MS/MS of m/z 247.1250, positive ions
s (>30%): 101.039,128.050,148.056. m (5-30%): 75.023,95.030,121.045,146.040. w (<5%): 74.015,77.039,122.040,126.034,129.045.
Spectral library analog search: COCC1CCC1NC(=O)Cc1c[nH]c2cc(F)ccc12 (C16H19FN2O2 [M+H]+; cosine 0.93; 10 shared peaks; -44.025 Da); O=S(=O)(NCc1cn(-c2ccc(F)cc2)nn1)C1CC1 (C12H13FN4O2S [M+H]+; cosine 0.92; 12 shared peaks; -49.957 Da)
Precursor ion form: [M+H]+
Formulas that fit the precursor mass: C6H17ClF2N6 (+2.4 ppm), C14H15FN2O (+3.6 ppm), C8H17F3N2O3 (-5.7 ppm); 11 CHNOPSFCl formulas within 10 ppm
So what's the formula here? C14H15FN2O
Which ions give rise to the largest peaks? 148.056 C9H7FN+; 146.040 C9H5FN+; 128.050 C9H6N+; 126.034 C9H4N+; 101.039 C8H5+
How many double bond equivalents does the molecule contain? 8
Groups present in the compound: amide, benzene ring, indole, aryl fluoride
2D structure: CC1CN(C(=O)Cc2c[nH]c3cc(F)ccc23)C1
State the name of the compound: 2-(6-fluoro-1H-indol-3-yl)-1-(3-methylazetidin-1-yl)ethan-1-one
MS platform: Bruker timsTOF Pro 2
Energy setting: 60 eV
Collision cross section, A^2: 157.1
